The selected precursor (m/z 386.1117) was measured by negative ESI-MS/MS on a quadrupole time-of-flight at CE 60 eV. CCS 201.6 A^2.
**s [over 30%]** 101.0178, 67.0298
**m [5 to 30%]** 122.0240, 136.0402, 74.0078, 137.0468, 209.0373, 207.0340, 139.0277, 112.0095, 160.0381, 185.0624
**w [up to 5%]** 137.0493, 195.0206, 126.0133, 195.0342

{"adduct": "[M-H]-", "formula": "C18H21N5OS2", "smiles": "Cc1cccc(Cc2sc(NC(=O)N(C)Cc3nnc(C)s3)nc2C)c1"}
